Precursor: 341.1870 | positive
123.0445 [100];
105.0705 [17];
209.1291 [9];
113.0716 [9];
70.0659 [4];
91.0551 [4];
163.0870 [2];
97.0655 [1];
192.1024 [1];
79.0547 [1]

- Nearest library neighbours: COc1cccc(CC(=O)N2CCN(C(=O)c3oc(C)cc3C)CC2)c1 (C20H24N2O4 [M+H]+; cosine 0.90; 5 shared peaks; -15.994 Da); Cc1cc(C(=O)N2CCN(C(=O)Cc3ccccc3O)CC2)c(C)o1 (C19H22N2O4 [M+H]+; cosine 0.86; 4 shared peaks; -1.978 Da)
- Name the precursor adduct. [M+H]+
- Formulas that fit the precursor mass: C14H30Cl2N4O (+0.2 ppm), C12H26ClFN6O2 (+2.2 ppm), C20H24N2O3 (+3.0 ppm), C11H29N6O2PS (-3.8 ppm); 41 CHNOPSFCl formulas within 10 ppm
- Neutral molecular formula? C20H24N2O3
- Which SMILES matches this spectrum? Cc1cc(C)c(C(=O)NC2CCN(C(=O)CCc3ccccc3)C2)o1
- Instrument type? Bruker timsTOF Pro 2
- CE: 40 eV
